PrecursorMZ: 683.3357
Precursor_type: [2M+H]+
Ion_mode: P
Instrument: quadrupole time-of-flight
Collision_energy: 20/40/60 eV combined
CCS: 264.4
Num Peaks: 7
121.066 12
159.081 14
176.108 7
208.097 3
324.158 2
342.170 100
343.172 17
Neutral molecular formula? C20H23NO4
Molecular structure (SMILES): COc1ccc(CC(=O)N2CC(O)CC2c2cccc(OC)c2)cc1
